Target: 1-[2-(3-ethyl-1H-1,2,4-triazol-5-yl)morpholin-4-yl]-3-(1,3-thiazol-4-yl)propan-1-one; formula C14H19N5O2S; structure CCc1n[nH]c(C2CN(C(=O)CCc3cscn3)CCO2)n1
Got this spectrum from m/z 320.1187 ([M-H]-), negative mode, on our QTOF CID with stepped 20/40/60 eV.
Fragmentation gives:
Ion m/z,Height,Ion
181.1095,100,C8H13N4O-
320.1185,26,C14H18N5O2S-
151.0986,16,C7H11N4-
109.0645,6,
122.0718,6,C6H8N3-
135.0672,6,C6H7N4-
136.0746,6,
110.0721,3,C5H8N3-
